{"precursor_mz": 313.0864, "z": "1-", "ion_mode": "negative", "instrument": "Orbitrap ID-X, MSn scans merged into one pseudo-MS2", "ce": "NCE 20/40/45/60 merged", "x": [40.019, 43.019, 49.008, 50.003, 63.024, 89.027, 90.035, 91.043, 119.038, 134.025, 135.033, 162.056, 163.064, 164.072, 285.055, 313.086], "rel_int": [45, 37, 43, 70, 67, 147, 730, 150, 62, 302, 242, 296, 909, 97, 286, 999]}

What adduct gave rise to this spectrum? [M-H]-. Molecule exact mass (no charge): 314.0936. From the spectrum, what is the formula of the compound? C13H18N2O5S. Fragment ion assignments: 163.064 C9H9NO2-, 134.025 C7H4NO2-, 90.035 C6H4N-. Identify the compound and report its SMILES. CCOC(=O)c1ccc(NS(=O)(=O)N2CCOCC2)cc1.
